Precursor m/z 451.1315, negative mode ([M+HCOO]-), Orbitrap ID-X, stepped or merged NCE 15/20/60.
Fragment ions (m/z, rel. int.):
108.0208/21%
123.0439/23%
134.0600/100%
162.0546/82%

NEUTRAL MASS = 406.1351
FORMULA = C23H22N2O3S
FRAGMENTS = 162.0546 C9H8NO2-; 134.0600 C8H8NO-; 123.0439 C7H7O2-; 108.0208 C6H4O2-
GROUPS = amide, methoxy, benzene ring, indole, thiophene
SMILES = c1[nH]c2ccccc2c1C(c1cccs1)N(C)C(=O)COc1ccccc1OC
